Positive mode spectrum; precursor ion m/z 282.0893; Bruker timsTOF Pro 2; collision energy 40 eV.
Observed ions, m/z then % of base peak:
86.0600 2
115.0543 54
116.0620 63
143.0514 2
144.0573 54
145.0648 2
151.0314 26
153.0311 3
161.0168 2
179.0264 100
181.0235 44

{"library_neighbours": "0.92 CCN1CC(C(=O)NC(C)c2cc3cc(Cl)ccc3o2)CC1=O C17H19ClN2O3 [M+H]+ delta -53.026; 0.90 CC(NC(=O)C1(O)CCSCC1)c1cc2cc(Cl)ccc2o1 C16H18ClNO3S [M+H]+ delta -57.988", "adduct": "[M+H]+", "candidate_formulas": "C7H15F4N3O2S (-0.3 ppm), C14H16ClNO3 (+0.5 ppm), C12H12FN3O4 (+3.0 ppm), C10H9F2N7O (-5.8 ppm); 32 CHNOPSFCl formulas within 10 ppm", "formula": "C14H16ClNO3", "precursor_ion": "C14H17ClNO3+", "smiles": "CC(NC(=O)C(C)(C)O)c1cc2cc(Cl)ccc2o1", "name": "N-[1-(5-chloro-1-benzofuran-2-yl)ethyl]-2-hydroxy-2-methylpropanamide"}
